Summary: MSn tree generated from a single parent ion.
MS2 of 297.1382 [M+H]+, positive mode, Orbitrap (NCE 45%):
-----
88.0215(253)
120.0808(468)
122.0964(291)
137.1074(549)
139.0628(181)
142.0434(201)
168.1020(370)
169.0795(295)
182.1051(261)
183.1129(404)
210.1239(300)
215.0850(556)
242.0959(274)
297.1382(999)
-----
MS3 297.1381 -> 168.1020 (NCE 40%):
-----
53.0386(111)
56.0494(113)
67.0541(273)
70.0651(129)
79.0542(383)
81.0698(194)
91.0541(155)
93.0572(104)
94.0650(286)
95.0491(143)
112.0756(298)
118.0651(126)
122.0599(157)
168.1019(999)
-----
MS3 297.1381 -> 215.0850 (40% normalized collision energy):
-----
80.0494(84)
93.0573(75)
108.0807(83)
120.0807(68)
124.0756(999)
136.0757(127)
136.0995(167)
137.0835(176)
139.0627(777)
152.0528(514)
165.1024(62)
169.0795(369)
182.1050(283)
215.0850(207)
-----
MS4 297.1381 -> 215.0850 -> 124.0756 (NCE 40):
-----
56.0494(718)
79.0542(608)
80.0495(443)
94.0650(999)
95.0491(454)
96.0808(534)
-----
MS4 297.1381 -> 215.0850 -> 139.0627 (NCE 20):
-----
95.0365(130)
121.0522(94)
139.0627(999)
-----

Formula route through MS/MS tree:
C13H21N4O2S+ -(C4H7N3S)-> C9H14NO2+
Elemental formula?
C13H20N4O2S
Connectivity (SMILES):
CCc1nsc(N2CCC3(CC2)CC(O)CNC3=O)n1
